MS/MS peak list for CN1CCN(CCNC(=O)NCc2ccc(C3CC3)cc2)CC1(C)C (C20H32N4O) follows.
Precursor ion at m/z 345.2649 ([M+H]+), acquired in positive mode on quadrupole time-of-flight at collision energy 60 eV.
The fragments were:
{"productMz": [131.0859, 91.0546, 116.0624, 115.0547, 129.0700, 128.0622, 103.0546],
 "rel": [999, 597, 339, 168, 133, 51, 42],
 "ann": ["C10H11+", "C7H7+", "C9H8+", "C9H7+", "C10H9+", "C10H8+", "C8H7+"]}
CCS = 191.4
